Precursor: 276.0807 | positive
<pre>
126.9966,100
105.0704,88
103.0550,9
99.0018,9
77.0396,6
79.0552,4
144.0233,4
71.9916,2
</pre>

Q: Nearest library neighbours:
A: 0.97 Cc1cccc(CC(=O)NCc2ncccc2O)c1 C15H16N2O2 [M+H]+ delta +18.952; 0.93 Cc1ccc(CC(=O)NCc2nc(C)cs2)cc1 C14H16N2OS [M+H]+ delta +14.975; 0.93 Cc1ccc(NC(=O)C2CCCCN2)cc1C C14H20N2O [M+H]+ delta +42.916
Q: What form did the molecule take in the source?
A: [M+H]+
Q: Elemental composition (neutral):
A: C13H13N3O2S
Q: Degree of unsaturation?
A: 9
Q: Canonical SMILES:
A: Cc1ccccc1CC(=O)Nc1nc(C(N)=O)cs1
Q: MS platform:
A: Bruker timsTOF Pro 2
Q: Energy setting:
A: 40 eV
Q: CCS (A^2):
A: 162.7
